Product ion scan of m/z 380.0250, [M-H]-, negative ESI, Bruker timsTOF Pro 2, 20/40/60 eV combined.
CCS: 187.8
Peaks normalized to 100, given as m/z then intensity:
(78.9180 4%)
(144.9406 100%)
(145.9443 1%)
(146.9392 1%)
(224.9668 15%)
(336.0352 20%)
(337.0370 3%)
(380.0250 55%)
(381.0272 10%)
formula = C15H16BrN3O4
smiles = O=C(O)C1CCCN(C(=O)c2ccc(Cn3cc(Br)cn3)o2)C1
